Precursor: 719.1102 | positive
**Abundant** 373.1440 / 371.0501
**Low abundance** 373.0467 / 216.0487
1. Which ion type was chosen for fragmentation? [2M+Na]+
2. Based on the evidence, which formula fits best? C16H16N2O3S2
3. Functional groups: amide, methoxy, thioether, benzene ring, thiophene
4. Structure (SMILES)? COc1ccc(NC(=O)C2CSCN2C(=O)c2ccsc2)cc1
5. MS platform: Bruker timsTOF Pro 2
6. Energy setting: 60 eV
7. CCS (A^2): 258.2
